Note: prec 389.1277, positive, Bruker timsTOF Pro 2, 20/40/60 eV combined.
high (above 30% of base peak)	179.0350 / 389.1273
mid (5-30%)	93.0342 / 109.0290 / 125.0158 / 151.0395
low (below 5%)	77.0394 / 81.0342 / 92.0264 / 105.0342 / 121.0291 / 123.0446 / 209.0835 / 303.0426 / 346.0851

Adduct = [M+H]+
Formula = C20H21ClN2O4
Smiles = O=C(O)COc1cccc(C(=O)N2CCN(Cc3cccc(Cl)c3)CC2)c1
Name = 2-(3-{4-[(3-chlorophenyl)methyl]piperazine-1-carbonyl}phenoxy)acetic acid
